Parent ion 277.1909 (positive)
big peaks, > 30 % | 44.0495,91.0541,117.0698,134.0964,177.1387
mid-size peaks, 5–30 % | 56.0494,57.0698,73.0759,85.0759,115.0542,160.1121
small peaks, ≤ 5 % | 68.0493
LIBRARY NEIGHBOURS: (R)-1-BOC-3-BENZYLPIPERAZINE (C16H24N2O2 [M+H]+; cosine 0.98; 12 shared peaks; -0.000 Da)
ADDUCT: [M+H]+
CANDIDATE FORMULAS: C16H24N2O2 (-0.6 ppm), C11H25ClN6 (+2.5 ppm), C9H24N8S (-3.0 ppm), C13H25FN2O3 (-4.7 ppm)
FORMULA: C16H24N2O2
PRECURSOR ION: C16H25N2O2+
FRAGMENTS: 177.1387 C11H17N2+; 134.0964 C9H12N+; 117.0698 C9H9+; 91.0541 C7H7+; 85.0759 C4H9N2+; 73.0759 C3H9N2+; 57.0698 C4H9+; 44.0495 C2H6N+
DIAGNOSTIC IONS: 91.0541 = benzyl/tropylium, 57.0698 = butyl cation
NAME: (S)-1-Boc-2-benzylpiperazine
SMILES: C1CNCC(Cc2ccccc2)N1C(=O)OC(C)(C)C
INSTRUMENT: Orbitrap ID-X
COLLISION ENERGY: NCE 60
